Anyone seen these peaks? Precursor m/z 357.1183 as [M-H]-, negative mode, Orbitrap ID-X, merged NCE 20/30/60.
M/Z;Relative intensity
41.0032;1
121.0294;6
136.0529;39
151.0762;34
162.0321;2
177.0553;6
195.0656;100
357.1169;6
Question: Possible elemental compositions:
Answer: C17H21ClF2N2O2 (-1.1 ppm), C20H20ClFN2O (+2.1 ppm), C16H22O9 (-2.3 ppm), C20H23ClN2S (-4.1 ppm); 46 CHNOPSFCl formulas within 5 ppm
Question: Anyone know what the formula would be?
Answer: C16H22O9
Question: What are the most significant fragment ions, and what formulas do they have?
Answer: 195.0656 C10H11O4-; 151.0762 C9H11O2-; 136.0529 C8H8O2-
Question: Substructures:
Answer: carboxylic acid, alcohol, methoxy, glycoside, benzene ring
Question: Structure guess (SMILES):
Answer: COc1ccc(CCC(=O)O)c(OC2OC(CO)C(O)C(O)C2O)c1
